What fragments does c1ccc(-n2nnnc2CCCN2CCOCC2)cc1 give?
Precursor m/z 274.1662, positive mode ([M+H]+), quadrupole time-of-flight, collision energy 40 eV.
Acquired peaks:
mz,intensity,formula
159.0925,100,
100.0764,98,C5H10NO+
131.0613,37,
128.1079,17,C7H14NO+
92.0502,15,
119.0610,12,
126.0921,10,C7H12NO+
144.0793,9,
104.0502,8,
155.1185,7,
158.0842,5,
118.0533,5,
146.0976,5,
98.0972,4,C6H12N+
77.0396,4,C6H5+
106.0659,3,
